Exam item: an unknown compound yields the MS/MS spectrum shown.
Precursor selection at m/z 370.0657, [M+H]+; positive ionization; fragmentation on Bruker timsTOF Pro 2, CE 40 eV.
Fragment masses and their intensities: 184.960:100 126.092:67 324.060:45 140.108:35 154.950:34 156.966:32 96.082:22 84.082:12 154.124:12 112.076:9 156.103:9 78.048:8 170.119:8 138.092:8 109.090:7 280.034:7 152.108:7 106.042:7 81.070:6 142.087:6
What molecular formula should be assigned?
C16H20BrNO4
SMILES:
O=C(O)CCC1CCCN(C(=O)COc2ccc(Br)cc2)C1
Exam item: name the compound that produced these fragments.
3-{1-[2-(4-bromophenoxy)acetyl]piperidin-3-yl}propanoic acid
